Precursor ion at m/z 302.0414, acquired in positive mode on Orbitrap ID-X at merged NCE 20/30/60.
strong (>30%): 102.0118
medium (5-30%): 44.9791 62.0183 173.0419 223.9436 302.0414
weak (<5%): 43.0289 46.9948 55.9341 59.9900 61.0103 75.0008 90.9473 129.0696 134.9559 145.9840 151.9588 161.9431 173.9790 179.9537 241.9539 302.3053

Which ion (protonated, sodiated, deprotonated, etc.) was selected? [M+H]+. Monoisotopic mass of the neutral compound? 301.0344. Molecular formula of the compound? C14H11N3OS2. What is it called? 2-(2-naphthylsulfanyl)-N-(1,3,4-thiadiazol-2-yl)acetamide. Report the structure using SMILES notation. c1(SCC(=O)Nc2nncs2)ccc2ccccc2c1.
